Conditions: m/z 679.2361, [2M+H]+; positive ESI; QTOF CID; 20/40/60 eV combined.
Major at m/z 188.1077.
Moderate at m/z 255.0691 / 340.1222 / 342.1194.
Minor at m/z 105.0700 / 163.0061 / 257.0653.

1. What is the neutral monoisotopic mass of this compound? 339.1138
2. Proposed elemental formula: C19H18ClN3O
3. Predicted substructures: lactam; aniline nitrogen; nitrile; benzene ring; aryl chloride
4. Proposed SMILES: N#Cc1ccc(Cl)cc1NCc1ccc(CN2CCCC2=O)cc1
